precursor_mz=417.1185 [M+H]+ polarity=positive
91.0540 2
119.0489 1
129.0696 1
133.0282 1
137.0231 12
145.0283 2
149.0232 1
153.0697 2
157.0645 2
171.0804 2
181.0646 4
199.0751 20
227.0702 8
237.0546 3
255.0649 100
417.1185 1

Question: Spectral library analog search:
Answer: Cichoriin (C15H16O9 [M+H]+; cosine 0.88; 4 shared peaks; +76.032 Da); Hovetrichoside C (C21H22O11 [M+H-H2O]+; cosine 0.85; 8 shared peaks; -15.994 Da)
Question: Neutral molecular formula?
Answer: C21H20O9
Question: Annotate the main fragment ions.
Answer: 255.0649 C15H11O4+, 227.0702 C14H11O3+
Question: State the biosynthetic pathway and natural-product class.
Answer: Shikimates and Phenylpropanoids; Isoflavonoids; Isoflavones
Question: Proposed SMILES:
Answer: O=c1c(-c2ccc(O)cc2)coc2cc(OC3OC(CO)C(O)C(O)C3O)ccc12
Question: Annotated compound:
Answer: Daidzin
Question: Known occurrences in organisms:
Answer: Glycine max, Pueraria montana, Trifolium pratense, among others
Question: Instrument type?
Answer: Orbitrap ID-X
Question: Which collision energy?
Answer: merged NCE 15/20/60
